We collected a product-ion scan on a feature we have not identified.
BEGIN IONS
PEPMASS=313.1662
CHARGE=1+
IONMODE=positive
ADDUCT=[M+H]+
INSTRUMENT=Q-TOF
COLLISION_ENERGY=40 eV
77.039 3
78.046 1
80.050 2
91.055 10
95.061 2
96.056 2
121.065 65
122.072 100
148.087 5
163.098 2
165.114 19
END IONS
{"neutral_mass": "312.1586", "precursor_ion": "C17H21N4O2+", "fragments": "165.114 C8H13N4+, 148.087 C8H10N3+, 122.072 C6H8N3+, 121.065 C8H9O+, 91.055 C7H7+", "formula": "C17H20N4O2", "rdbe": "10", "groups": "amide; methoxy; aniline nitrogen; benzene ring; piperazine; pyrimidine", "smiles": "c1c(CC(=O)N2CCN(c3ncccn3)CC2)cccc1OC"}
